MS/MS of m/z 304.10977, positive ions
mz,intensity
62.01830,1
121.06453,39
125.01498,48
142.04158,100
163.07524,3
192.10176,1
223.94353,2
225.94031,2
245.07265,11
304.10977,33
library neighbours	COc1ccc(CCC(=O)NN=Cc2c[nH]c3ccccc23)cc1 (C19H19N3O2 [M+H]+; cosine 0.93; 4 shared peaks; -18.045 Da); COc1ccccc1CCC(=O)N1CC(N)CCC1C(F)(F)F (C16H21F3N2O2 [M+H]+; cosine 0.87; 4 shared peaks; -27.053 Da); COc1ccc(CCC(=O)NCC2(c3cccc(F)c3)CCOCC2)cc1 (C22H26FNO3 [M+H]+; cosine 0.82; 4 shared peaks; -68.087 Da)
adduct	[M+H]+
candidate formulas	C17H18ClNO2 (-0.4 ppm), C7H16ClF2N7O2 (+0.9 ppm), C10H17F4N3OS (-1.2 ppm), C11H13N9S (+3.4 ppm); 21 CHNOPSFCl formulas within 5 ppm
formula	C17H18ClNO2
class	Benzenoids / Phenol ethers
smiles	COc1ccc(CCC(=O)NCc2ccccc2Cl)cc1
instrument	Orbitrap ID-X
collision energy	NCE 20%
